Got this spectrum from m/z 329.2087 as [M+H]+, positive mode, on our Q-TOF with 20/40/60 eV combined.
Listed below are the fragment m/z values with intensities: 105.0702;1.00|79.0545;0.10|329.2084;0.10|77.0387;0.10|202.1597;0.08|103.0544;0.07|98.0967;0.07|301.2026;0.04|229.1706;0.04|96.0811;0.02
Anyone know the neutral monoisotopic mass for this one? 328.2012. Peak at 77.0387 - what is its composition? C6H5+. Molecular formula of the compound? C17H24N6O. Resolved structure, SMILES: Cc1ccc(CN2CCC(CNC(=O)Cn3cnnn3)CC2)cc1.
